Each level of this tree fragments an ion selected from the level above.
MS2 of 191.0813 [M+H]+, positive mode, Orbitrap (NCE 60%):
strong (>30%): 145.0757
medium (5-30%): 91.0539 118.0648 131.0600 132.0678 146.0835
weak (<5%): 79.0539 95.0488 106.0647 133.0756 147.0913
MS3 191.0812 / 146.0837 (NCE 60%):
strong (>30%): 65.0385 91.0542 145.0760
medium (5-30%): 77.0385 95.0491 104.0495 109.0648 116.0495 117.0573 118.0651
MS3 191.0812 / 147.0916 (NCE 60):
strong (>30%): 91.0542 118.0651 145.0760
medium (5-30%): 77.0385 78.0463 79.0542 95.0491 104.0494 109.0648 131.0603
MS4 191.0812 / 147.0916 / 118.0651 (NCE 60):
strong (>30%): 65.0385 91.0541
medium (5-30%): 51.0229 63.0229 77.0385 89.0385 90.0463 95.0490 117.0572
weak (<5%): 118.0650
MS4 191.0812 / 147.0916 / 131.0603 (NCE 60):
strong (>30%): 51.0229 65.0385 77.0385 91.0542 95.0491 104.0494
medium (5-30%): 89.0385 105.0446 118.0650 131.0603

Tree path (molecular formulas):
C10H11N2O2+, minus CHO2 gives C9H10N2+
C10H11N2O2+, minus CO2 gives C9H11N2+, minus CH3N gives C8H8N+
C10H11N2O2+, minus CO2 gives C9H11N2+, minus CH4 gives C8H7N2+
1. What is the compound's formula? C10H10N2O2
2. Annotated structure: Cc1ccc2ncn(CC(=O)O)c2c1
